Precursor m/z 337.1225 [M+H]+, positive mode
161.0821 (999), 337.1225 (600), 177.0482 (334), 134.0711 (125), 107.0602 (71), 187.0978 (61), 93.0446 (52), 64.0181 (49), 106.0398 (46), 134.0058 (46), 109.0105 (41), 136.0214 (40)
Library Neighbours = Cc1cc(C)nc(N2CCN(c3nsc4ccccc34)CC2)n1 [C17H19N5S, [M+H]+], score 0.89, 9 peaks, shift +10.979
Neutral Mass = 336.1157
Candidate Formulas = C16H26ClFS2 (+1.1 ppm), C8H20Cl2F2N8 (-1.1 ppm), C17H16N6S (-1.5 ppm), C8H22ClFN6O3S (+1.7 ppm); 38 CHNOPSFCl formulas within 5 ppm
Formula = C17H16N6S
Fragments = 187.0978 C10H11N4+, 177.0482 C9H9N2S+, 161.0821 C8H9N4+, 136.0214 C7H6NS+, 134.0058 C7H4NS+, 64.0181 C4H2N+
Groups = benzene ring; piperazine; pyrazole
Name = 3-(4-{pyrazolo[1,5-a]pyrazin-4-yl}piperazin-1-yl)-1,2-benzothiazole
Smiles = c1ccc2c(N3CCN(c4nccn5nccc45)CC3)nsc2c1
Instrument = Orbitrap ID-X, MSn scans merged into one pseudo-MS2
Collision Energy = merged NCE 20/40/45/60
